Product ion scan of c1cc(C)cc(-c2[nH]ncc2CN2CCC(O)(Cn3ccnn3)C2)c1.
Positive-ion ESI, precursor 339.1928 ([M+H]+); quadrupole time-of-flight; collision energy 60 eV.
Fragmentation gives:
[
91.0546, 25.7
103.0546, 18.4
115.0548, 27.7
117.0705, 48.4
127.0546, 62.4
129.0579, 15.7
130.0656, 48.7
143.0734, 27.2
144.0812, 100.0
154.0656, 55.0
155.0620, 34.3
156.0685, 36.9
171.0922, 41.1
]
